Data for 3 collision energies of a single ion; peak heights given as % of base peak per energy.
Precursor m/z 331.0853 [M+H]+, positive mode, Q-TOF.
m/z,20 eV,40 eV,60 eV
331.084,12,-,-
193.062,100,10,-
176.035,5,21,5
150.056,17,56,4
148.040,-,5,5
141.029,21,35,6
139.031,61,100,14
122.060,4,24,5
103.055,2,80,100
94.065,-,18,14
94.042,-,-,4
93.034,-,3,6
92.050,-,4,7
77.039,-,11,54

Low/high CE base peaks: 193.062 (C9H9N2O3+) / 103.055 (C8H7+).
- Note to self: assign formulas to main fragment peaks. 193.062 C9H9N2O3+, 176.035 C9H6NO3+, 150.056 C8H8NO2+, 139.031 C8H8Cl+, 122.060 C7H8NO+, 103.055 C8H7+, 94.065 C6H8N+, 77.039 C6H5+
- State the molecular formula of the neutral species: C17H15ClN2O3
- Output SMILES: CC(NC(=O)c1ccc2c(c1)NC(=O)CO2)c1cccc(Cl)c1
